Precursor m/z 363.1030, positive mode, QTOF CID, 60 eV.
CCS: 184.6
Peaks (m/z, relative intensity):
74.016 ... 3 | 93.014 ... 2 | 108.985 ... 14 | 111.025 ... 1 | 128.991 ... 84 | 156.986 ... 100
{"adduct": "[M+H]+", "neutral_mass": "362.0946", "precursor_ion": "C17H17ClFN4O2+", "fragments": "156.986 C7H3ClFO+; 128.991 C6H3ClF+; 108.985 C6H2Cl+", "formula": "C17H16ClFN4O2", "rdbe": "11", "groups": "amide, benzene ring, pyridine, piperazine, aryl fluoride, aryl chloride", "smiles": "NC(=O)c1ccc(N2CCN(C(=O)c3ccc(F)cc3Cl)CC2)nc1"}
